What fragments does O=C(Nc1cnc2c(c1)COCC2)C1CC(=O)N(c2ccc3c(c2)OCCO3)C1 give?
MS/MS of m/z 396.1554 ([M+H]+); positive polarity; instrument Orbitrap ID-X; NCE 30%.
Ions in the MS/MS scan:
 ProductMz norm. int.
   151.086       0.04
   164.070       0.28
   205.097       0.23
   233.092       1.00
   245.092       0.04
   396.155       0.09
